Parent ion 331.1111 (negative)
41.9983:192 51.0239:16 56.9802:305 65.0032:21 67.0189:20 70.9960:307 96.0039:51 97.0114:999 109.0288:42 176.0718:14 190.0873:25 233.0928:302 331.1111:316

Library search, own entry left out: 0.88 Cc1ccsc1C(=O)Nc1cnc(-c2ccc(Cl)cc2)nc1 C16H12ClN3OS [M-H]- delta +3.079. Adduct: [M-H]-. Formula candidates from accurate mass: C11H23Cl2FN4O2 (+0.5 ppm), C17H23ClF2S (+2.0 ppm), C15H22F2N2S2 (-2.6 ppm), C17H20N2O3S (-3.3 ppm), C17H17FN2O4 (+3.4 ppm); 37 CHNOPSFCl formulas within 5 ppm. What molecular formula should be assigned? C17H20N2O3S. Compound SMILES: C(NC(=O)c1cc(C)cs1)C1CCN(C(=O)c2ccoc2)CC1. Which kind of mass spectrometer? Orbitrap ID-X, MSn scans merged into one pseudo-MS2. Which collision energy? NCE 20/30/40/60 merged.
